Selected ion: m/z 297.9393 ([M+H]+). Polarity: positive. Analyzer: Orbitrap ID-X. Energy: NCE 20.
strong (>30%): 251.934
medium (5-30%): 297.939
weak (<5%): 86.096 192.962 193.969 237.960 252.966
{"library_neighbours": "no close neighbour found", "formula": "C7H8INO2S", "fragments": "251.934 C6H7INS+", "neutral_losses": "CH2O2 (formic acid (or H2O + CO)) to 251.934", "smiles": "O=C(O)C(C)(C)c1csc(I)n1"}
